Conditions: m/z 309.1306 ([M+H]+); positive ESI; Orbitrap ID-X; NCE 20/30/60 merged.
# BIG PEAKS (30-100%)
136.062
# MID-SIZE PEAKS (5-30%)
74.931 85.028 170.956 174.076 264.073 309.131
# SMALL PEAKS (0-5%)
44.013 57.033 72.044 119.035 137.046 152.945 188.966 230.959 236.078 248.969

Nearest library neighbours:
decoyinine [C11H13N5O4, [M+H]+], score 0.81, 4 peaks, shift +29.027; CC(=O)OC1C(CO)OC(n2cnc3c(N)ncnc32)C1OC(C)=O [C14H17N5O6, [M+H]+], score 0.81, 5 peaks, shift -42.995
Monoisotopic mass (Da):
308.1233
Provide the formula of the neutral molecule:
C12H16N6O4
Which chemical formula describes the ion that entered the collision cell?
C12H17N6O4+
Likely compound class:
Purine nucleosides
functional_groups:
amide; alcohol; imidazole; pyrimidine
Deduced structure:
CCNC(=O)C1OC(n2cnc3c(N)ncnc32)C(O)C1O
So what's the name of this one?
N-ETHYL-5'-CARBOXAMIDO ADENOSINE
